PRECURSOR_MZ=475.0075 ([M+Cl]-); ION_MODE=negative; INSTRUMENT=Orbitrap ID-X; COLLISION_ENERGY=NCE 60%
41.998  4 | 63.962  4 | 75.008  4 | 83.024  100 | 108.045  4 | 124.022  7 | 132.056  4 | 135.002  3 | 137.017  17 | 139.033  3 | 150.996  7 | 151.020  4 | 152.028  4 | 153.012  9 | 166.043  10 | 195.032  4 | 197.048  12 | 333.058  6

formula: C17H17ClN4O4S2
rdbe: 11
groups: amide; sulfonamide; benzene ring; thiophene; aryl chloride
smiles: Cc1nc(-c2cc(S(=O)(=O)NCC(=O)NCc3ccccc3Cl)c(C)s2)no1
name: N-[(2-CHLOROPHENYL)METHYL]-2-[2-METHYL-5-(5-METHYL-1,2,4-OXADIAZOL-3-YL)THIOPHENE-3-SULFONAMIDO]ACETAMIDE
